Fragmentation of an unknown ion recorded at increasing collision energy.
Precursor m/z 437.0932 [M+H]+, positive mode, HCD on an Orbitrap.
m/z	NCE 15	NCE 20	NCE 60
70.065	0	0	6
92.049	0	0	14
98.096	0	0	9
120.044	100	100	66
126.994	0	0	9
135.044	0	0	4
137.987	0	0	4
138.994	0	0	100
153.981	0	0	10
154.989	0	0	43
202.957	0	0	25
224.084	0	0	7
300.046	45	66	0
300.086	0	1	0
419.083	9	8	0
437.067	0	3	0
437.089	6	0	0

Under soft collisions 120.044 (C7H6NO+) leads; under hard collisions 138.994 (C7H4ClO+) leads.
{"formula": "C20H21ClN2O5S", "smiles": "O=C(Nc1ccccc1C(=O)O)c1cc(S(=O)(=O)N2CCCCCC2)ccc1Cl"}
